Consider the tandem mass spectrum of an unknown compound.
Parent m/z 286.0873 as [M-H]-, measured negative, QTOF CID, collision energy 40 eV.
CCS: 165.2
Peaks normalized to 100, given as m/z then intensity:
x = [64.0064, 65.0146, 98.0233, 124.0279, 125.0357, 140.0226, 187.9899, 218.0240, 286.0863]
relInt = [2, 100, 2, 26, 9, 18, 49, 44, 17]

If [M-H]- is correct, the neutral compound is 286.0873 + 1.0073 = 287.0946 Da.
Of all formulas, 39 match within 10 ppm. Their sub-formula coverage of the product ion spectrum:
C11H23ClFNS2 +0.4 ppm, 91%
C9H11F2N7O2 +1.2 ppm, 81%
C11H17N3O4S +2.1 ppm, 100%
C12H18FN3S2 +6.8 ppm, 92%
Record: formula C11H17N3O4S; mass accuracy +2.1 ppm; RDBE 5; chosen by fragment support.
Product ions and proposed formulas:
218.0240 C6H8N3O4S-, loss of C5H8
187.9899 C5H4N2O4S-, loss of C6H12N
125.0357 C5H5N2O2-, loss of C6H11NO2S
124.0279 C5H4N2O2-, loss of C6H12NO2S
65.0146 C3HN2-, loss of C8H15NO4S
The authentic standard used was methyl 5-[(1-cyclopropylethyl)(methyl)sulfamoyl]-1H-pyrazole-3-carboxylate, C11H17N3O4S, SMILES COC(=O)c1cc(S(=O)(=O)N(C)C(C)C2CC2)[nH]n1.
Mirror-image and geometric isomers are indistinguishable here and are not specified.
